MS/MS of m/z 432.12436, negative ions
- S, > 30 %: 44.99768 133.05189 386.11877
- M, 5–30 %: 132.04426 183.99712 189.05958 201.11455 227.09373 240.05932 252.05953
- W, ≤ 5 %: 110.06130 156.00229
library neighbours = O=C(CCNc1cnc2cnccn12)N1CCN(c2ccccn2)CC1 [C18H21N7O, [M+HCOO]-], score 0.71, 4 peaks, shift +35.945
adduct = [M+HCOO]-
formula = C19H19ClFN5O
groups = amide; benzene ring; pyridine; piperidine; aryl fluoride; aryl chloride
name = N-[(3-CHLORO-4-FLUOROPHENYL)METHYL]-1-{[1,2,4]TRIAZOLO[4,3-A]PYRIDIN-3-YL}PIPERIDINE-4-CARBOXAMIDE
smiles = O=C(NCc1ccc(F)c(Cl)c1)C1CCN(c2nnc3ccccn23)CC1
instrument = Orbitrap ID-X, MSn scans merged into one pseudo-MS2
collision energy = NCE 15/20/40/60 merged
